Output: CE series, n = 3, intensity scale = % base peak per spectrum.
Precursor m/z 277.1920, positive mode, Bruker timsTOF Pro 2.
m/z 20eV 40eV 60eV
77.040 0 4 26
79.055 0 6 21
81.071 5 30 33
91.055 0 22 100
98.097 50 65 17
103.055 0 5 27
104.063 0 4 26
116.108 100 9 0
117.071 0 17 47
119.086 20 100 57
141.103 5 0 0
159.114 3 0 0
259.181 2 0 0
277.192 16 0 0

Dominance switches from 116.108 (C6H14NO+) to 91.055 (C7H7+) across the collision energy range.
ADDUCT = [M+H]+
FRAGMENTS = 119.086 C9H11+; 117.071 C9H9+; 116.108 C6H14NO+; 104.063 C8H8+; 103.055 C8H7+; 98.097 C6H12N+; 91.055 C7H7+; 81.071 C6H9+
FORMULA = C16H24N2O2
SMILES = Cc1ccccc1C(C)NC(=O)NC1CCCCC1O
